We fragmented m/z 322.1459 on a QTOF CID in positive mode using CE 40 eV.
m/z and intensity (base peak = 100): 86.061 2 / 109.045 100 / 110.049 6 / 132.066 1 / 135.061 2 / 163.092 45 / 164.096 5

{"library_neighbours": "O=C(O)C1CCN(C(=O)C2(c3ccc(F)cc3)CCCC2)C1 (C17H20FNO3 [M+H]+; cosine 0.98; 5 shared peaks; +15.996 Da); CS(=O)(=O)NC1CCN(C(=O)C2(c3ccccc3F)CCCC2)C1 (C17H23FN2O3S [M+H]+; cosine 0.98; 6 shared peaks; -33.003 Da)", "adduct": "[M+H]+", "formula": "C17H20FNO4", "fragments": "163.092 C11H12F+; 109.045 C7H6F+", "groups": "carboxylic acid, amide, benzene ring, morpholine, aryl fluoride", "smiles": "O=C(O)C1CN(C(=O)C2(c3cccc(F)c3)CCCC2)CCO1"}
